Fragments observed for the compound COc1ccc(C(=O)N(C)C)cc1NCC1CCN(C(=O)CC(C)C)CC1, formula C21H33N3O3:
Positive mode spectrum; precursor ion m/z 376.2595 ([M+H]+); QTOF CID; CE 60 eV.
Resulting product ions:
- Medium (5-30%): 79.054, 81.058, 81.070, 92.049, 94.065, 120.045, 121.053, 126.092, 160.076, 164.071, 164.144, 168.139
- Tall (>30%): 96.081, 98.097, 135.068, 136.076
